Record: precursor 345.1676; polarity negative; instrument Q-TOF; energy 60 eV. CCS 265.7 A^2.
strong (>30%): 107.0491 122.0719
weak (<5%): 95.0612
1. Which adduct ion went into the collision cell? [M+HCOO]-
2. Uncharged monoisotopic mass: 300.1699
3. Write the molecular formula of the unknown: C15H20N6O
4. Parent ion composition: C16H21N6O3-
5. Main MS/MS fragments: 122.0719 C6H8N3-, 95.0612 C5H7N2-
6. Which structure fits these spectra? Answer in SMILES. CCc1ncc(NC(=O)Nc2cnn(C3CCCC3)c2)cn1
7. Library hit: 3-(1-cyclopentyl-1H-pyrazol-4-yl)-1-(2-ethylpyrimidin-5-yl)urea
